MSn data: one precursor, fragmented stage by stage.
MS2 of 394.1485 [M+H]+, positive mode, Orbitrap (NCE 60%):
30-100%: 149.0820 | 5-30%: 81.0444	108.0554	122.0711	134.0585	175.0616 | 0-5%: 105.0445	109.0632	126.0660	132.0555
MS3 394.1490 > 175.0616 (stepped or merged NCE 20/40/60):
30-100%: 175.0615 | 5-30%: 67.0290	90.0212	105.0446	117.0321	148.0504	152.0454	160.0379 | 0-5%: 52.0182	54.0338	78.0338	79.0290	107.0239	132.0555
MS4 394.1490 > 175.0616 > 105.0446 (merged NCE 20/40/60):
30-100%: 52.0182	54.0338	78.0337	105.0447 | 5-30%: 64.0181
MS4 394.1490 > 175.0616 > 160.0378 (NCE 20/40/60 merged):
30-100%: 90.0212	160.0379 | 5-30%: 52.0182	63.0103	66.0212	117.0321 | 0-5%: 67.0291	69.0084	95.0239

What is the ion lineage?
C18H19F3N5O2+ -(C10H12F3NO)-> C8H7N4O+ -(CH3)-> C7H4N4O+
1. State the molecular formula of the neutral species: C18H18F3N5O2
2. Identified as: 3-{2-methylpyrazolo[1,5-a]pyrimidin-7-yl}-1-({4-[(2,2,2-trifluoroethoxy)methyl]phenyl}methyl)urea
3. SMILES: n1c(C)cc2nccc(NC(=O)NCc3ccc(COCC(F)(F)F)cc3)n12
